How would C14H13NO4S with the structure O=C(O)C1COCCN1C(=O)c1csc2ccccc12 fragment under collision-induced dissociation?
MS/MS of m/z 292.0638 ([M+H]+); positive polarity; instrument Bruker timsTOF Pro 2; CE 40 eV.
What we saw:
89.0397 (7), 133.0114 (23, C8H5S+), 161.0063 (100, C9H5OS+)
Ion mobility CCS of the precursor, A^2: 162.0
